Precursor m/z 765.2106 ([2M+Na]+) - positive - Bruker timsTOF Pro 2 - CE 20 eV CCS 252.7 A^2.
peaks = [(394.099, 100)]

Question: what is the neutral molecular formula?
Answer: C16H16F3N3O4
Question: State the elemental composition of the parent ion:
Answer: C32H32F6N6NaO8+
